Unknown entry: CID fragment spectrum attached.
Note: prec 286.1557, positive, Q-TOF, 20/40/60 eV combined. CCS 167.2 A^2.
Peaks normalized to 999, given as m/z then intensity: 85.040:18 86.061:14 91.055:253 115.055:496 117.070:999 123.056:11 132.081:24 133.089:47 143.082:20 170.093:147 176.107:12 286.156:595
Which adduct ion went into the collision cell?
[M+H]+
Report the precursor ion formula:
C16H20N3O2+
Elemental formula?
C16H19N3O2
Please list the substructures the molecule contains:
secondary amine, benzene ring, pyrazole
In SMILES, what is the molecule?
c1ccc2c(c1)CC(NC1COCC1Oc1cn[nH]c1)C2
